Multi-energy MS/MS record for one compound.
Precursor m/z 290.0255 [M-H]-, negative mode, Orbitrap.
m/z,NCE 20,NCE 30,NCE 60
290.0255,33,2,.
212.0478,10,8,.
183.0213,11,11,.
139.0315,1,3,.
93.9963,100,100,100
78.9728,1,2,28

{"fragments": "183.0213 C9H8ClO2-; 93.9963 CH4NO2S-; 78.9728 HNO2S-", "formula": "C11H14ClNO4S", "smiles": "c1cc(CC(CNS(C)(=O)=O)C(=O)O)ccc1Cl"}
